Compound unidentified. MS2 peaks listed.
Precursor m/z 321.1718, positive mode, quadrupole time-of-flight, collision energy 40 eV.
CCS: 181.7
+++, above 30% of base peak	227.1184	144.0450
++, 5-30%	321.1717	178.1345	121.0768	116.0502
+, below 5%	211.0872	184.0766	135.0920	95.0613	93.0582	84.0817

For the [M+H]+ case the neutral comes to 321.1718 - 1.0073 = 320.1645 Da.
Got 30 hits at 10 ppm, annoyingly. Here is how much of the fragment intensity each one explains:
C16H21FN4O2 -1.0 ppm, 99%
C19H20N4O +2.5 ppm, 100%
C12H17FN10 +7.4 ppm, 100%
While C19H20N4O and C12H17FN10 explain an equal share of the peaks, the assignment goes to C19H20N4O (+2.5 ppm, RDBE 12).
Can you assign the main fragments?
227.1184 C14H15N2O+, loss of C5H6N2
178.1345 C10H16N3+, loss of C9H5NO
144.0450 C9H6NO+, loss of C10H15N3
121.0768 C7H9N2+, loss of C12H12N2O
116.0502 C8H6N+, loss of C11H15N3O
Annotated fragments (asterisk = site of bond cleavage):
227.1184 *CCN(CC(*)C)C(=O)c1ccc2[nH]ccc2c1
178.1345 *N1CCN(c2ccncc2)C(C)C1
144.0450 *C(=O)c1ccc2[nH]ccc2c1
116.0502 *c1ccc2[nH]ccc2c1
Output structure CC1CN(C(=O)c2ccc3[nH]ccc3c2)CCN1c1ccncc1, formula C19H20N4O.
